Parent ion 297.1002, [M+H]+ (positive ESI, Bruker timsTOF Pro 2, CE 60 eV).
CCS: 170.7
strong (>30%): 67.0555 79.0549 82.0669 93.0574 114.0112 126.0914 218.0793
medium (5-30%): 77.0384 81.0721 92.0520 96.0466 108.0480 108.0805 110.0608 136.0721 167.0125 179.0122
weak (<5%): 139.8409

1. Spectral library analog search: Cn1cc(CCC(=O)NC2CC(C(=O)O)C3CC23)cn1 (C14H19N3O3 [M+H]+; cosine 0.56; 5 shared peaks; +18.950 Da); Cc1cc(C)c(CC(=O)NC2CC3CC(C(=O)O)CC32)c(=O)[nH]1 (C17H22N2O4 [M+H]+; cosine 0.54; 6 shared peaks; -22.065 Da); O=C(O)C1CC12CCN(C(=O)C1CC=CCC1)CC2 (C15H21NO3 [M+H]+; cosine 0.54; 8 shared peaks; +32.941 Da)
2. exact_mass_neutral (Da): 296.0928
3. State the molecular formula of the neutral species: C14H17ClN2O3
4. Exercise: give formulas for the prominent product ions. 218.0793 C12H12NO3+; 114.0112 C5H5ClN+; 93.0574 C6H7N+; 82.0669 C5H8N+; 79.0549 C6H7+
5. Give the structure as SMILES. CCC1CC(C(=O)Nc2cccc(Cl)c2O)CC(=O)N1
